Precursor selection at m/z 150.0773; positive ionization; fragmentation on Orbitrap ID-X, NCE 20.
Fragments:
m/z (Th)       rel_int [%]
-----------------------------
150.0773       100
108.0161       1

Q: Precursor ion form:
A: [M+H]+
Q: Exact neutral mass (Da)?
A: 149.0701
Q: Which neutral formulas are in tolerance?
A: C6H7N5 (-0.8 ppm)
Q: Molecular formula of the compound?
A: C6H7N5
